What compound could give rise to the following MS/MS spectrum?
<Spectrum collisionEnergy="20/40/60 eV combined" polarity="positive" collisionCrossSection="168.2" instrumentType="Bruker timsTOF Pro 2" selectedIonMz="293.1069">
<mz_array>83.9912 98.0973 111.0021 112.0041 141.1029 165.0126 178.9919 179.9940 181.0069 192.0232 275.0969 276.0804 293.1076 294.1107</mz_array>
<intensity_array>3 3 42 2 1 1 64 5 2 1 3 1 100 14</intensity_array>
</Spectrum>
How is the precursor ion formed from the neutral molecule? [M+H]+. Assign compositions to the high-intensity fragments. 275.0969 C13H15N4OS+, 178.9919 C7H3N2O2S+. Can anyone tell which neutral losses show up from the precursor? H2O (water) to 275.0969. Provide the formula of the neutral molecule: C13H16N4O2S. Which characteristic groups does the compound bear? amide, secondary amine, piperidine, thiazole, pyrimidine. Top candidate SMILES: O=C(NCC1CCCNC1)c1cnc2sccn2c1=O.
